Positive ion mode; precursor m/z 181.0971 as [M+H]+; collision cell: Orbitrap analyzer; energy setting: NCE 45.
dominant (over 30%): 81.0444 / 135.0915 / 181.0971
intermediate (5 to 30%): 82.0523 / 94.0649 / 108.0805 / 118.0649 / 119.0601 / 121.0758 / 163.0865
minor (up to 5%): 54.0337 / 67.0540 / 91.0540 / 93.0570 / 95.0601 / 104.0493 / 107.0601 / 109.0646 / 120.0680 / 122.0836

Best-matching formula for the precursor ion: C9H13N2O2+. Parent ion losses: H2O (water) to 163.0865; CH2O2 (formic acid (or H2O + CO)) to 135.0915; C2H4O2 (acetic acid) to 121.0758. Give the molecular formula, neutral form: C9H12N2O2. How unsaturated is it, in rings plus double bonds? 5. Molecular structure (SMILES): O=C(O)CC1CCn2cncc2C1.
